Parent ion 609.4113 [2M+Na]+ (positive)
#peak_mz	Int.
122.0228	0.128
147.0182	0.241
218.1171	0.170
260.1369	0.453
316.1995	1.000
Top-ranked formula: C16H27N3O2. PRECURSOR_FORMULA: C32H54N6NaO4+. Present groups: amide. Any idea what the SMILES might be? CC1CCCCC1NC(=O)CCc1nc(C(C)(C)C)no1. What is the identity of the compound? 3-(3-tert-butyl-1,2,4-oxadiazol-5-yl)-N-(2-methylcyclohexyl)propanamide. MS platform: Bruker timsTOF Pro 2. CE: 60 eV. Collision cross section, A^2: 246.9.
